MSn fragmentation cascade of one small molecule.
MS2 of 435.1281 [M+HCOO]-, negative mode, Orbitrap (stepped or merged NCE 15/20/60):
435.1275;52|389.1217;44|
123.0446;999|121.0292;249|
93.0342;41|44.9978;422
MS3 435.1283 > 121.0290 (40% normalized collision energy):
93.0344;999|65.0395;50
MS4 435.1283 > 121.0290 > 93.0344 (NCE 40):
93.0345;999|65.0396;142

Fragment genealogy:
C21H23O10- -(C14H18O8)-> C7H5O2- -(CO)-> C6H5O-
Which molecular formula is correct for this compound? C20H22O8. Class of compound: Organooxygen compounds / Carbohydrates and carbohydrate conjugates. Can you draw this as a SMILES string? O=C(OCC1OC(Oc2ccccc2CO)C(O)C(O)C1O)c1ccccc1. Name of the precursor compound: Populin. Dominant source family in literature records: Salicaceae.
